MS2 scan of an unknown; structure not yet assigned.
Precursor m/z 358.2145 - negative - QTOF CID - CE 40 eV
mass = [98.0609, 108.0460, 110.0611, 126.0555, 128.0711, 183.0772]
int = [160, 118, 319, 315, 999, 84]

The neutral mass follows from [M-H]- as 358.2145 + 1.0073 = 359.2218 Da.
How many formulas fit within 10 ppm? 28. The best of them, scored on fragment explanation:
C13H29N9OS +0.6 ppm, 100%
C17H30FN3O4 -0.7 ppm, 100%
C18H34NO4P -2.1 ppm, 100%
C20H29N3O3 +2.5 ppm, 100%
Coverage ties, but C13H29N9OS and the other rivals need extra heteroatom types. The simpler C20H29N3O3 is right (+2.5 ppm; RDBE 8).
Going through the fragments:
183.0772 C8H11N2O3-, loss of C12H17N
128.0711 C6H10NO2-, loss of C14H18N2O
126.0555 C6H8NO2-, loss of C14H20N2O
110.0611 C6H8NO-, loss of C14H20N2O2
108.0460 C6H6NO-, loss of C14H22N2O2
98.0609 C5H8NO-, loss of C15H20N2O2
Explained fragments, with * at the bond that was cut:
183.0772 *C(=O)NCC1(C(N)=O)CCOCC1
128.0711 *C1(C(N)=O)CCOCC1
126.0555 *C1(C(N)=O)CCOCC1
110.0611 *C(=O)N1CCC(*)CC1
The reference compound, NC(=O)C1(CNC(=O)N2CCC(Cc3ccccc3)CC2)CCOCC1, has the formula C20H29N3O3.
